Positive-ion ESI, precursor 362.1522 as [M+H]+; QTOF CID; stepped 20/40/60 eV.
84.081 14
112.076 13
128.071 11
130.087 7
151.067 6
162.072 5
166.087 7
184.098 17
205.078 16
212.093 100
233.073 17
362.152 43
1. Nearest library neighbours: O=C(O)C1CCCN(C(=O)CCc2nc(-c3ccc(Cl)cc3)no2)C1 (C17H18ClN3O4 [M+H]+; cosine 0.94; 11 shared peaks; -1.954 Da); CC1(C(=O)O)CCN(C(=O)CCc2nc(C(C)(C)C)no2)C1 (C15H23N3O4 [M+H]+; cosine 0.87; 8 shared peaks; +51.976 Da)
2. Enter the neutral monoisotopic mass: 361.1438
3. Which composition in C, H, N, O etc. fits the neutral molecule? C18H20FN3O4
4. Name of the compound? 1-{3-[3-(3-fluoro-4-methylphenyl)-1,2,4-oxadiazol-5-yl]propanoyl}piperidine-3-carboxylic acid
5. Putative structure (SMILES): Cc1ccc(-c2noc(CCC(=O)N3CCCC(C(=O)O)C3)n2)cc1F
